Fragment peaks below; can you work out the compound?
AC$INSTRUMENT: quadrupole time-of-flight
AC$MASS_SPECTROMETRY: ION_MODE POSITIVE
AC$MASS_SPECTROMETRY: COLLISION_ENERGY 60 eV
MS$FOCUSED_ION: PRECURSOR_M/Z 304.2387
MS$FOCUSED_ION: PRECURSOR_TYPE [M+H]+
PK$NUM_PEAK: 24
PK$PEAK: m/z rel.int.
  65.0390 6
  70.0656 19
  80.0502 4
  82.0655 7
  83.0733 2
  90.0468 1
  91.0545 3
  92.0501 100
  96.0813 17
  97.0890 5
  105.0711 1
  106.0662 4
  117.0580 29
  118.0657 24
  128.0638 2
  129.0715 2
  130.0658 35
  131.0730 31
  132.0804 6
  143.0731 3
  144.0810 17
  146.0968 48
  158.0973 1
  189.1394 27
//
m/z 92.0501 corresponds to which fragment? C6H6N+. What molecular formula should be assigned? C18H29N3O. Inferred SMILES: CC(C)C(C)NC(=O)CN1CCC(Cc2cccnc2)CC1.
